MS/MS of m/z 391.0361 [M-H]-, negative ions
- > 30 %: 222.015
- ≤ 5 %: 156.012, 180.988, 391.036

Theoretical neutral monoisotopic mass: 392.0420
Candidate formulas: C14H10FN6O5P (-0.1 ppm), C16H13F4O5P (-0.8 ppm), C18H17ClN2O2S2 (+3.5 ppm), C16H10F6N2OS (+4.0 ppm), C16H19ClFO4PS (+5.0 ppm); 118 CHNOPSFCl formulas within 5 ppm
Determine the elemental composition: C18H17ClN2O2S2
Substructure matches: sulfonamide; benzene ring; thiazole; aryl chloride
What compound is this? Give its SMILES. c1cccc(S(=O)(=O)NCCc2sc(-c3ccc(Cl)cc3)nc2C)c1
Instrument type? Orbitrap ID-X
Energy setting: NCE 30
